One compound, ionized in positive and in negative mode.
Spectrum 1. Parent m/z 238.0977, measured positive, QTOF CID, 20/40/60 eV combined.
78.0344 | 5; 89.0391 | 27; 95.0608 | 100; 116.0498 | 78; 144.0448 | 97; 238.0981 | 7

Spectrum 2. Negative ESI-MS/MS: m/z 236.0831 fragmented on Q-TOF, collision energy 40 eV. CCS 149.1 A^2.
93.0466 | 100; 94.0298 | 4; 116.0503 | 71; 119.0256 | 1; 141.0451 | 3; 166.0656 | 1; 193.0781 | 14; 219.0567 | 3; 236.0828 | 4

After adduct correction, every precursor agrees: 237.0904 from 238.0977 as [M+H]+, 237.0904 from 236.0831 as [M-H]-.
FORMULA: C14H11N3O
FRAGMENTS: from the [M+H]+ precursor, 144.0448 C9H6NO+, 116.0498 C8H6N+, 95.0608 C5H7N2+, 78.0344 C5H4N+
SMILES: O=C(Nc1ccncc1)c1cccc2cc[nH]c12
